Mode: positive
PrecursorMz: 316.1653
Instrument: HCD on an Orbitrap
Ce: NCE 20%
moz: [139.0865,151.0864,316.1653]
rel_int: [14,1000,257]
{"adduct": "[M+H]+", "formula": "C17H21N3O3", "smiles": "C1Cc2c(c(CNC(=O)COc3ccccc3C)nn2C)CO1"}
